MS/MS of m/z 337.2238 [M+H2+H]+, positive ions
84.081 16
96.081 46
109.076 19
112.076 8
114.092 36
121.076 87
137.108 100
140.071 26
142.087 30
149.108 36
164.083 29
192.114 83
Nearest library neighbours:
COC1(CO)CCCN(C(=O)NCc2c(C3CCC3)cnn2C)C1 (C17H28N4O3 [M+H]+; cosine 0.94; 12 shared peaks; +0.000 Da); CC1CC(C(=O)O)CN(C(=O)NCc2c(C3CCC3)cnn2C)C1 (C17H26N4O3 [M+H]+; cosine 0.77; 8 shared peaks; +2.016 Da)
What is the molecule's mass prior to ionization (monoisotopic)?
334.2005
Candidate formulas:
C17H26N4O3 (+1.1 ppm), C15H28F2N4S (+1.8 ppm), C17H29ClF2N2 (+6.4 ppm), C14H30N4O3S (-8.9 ppm); 20 CHNOPSFCl formulas within 10 ppm
Which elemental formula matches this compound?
C17H26N4O3
Annotate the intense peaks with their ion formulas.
192.114 C10H14N3O+, 137.108 C8H13N2+, 121.076 C7H9N2+, 114.092 C6H12NO+, 96.081 C6H10N+
What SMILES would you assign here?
CCc1onc(C)c1C(=O)N1CCN(C2CCCCNC2=O)CC1
Any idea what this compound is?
3-[4-(5-ethyl-3-methyl-1,2-oxazole-4-carbonyl)piperazin-1-yl]azepan-2-one
Instrument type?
Bruker timsTOF Pro 2
Energy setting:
40 eV
Collision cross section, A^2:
183.1
